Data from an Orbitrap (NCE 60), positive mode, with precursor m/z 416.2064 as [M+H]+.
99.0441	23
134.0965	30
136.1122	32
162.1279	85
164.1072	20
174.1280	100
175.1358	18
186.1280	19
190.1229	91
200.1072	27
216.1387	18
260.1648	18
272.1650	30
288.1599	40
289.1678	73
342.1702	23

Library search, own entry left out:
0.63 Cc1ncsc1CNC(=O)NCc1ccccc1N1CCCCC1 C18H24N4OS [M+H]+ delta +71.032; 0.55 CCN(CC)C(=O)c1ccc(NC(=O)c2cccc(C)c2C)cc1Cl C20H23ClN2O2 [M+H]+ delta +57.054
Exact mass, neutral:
415.1995
What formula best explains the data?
C23H29NO6
Interpreted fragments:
190.1229 C12H16NO+; 174.1280 C12H16N+; 162.1279 C11H16N+
Superclass/class:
Organoheterocyclic compounds > Azepanes
NP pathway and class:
Alkaloids; Ornithine alkaloids
Known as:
Protostemotinine
Which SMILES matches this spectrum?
COC1=C(C)C(=O)OC12C(=O)C(C)=C1CCCCN3C(C4CC(C)C(=O)O4)CCC132
Which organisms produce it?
Stemona japonica, Stemona sessilifolia, Stemona kerrii, among others
